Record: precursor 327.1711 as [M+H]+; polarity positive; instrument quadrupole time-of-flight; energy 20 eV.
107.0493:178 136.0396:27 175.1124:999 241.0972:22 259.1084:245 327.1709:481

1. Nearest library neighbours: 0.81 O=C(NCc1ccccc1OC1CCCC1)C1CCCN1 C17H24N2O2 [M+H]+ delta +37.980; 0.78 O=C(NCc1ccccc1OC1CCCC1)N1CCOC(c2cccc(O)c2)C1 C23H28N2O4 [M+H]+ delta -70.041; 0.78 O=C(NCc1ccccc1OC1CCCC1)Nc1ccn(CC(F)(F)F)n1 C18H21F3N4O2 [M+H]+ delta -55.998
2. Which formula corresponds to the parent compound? C19H22N2O3
3. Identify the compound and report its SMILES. Cc1cc(=O)c(C(=O)NCc2cccc(OC3CCCC3)c2)c[nH]1
